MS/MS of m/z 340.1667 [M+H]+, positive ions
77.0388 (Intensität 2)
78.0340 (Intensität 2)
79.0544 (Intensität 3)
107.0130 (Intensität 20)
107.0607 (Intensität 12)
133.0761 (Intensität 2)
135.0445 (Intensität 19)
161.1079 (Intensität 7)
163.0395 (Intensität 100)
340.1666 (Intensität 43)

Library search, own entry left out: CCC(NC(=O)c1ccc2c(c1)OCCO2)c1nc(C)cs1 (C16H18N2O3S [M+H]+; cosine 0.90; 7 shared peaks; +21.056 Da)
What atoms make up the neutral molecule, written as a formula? C19H21N3O3
Report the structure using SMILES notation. c1cccnc1N1CCC(NC(=O)c2ccc3c(c2)OCCO3)CC1
Instrument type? Bruker timsTOF Pro 2
Which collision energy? 20/40/60 eV combined
Collision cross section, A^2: 183.6
